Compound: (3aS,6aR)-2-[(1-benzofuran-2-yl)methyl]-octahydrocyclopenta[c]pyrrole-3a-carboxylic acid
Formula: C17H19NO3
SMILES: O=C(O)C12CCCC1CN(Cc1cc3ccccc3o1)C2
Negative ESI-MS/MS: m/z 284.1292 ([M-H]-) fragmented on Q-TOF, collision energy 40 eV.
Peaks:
#MZ	RelativeIntensity	Annotation
117.0348	1.00	C8H5O-
134.0977	0.63	C9H12N-
240.1380	0.33	C16H18NO-
158.0597	0.16	C10H8NO-
131.0492	0.16	C9H7O-
144.0434	0.14	C9H6NO-
93.0340	0.07	C6H5O-
159.0694	0.07	C10H9NO-
145.0663	0.05	C10H9O-
Collision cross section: 176.3
